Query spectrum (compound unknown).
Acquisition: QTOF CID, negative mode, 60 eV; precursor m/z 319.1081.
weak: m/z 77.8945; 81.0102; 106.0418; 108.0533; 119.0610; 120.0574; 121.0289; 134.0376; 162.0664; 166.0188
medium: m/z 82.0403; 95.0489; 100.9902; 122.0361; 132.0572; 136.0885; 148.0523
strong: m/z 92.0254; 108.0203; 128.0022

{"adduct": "[M-H]-", "formula": "C14H17ClN6O", "smiles": "n1cc(Cl)cnc1N1CCCC(c2n[nH]cc2NC(C)=O)C1"}
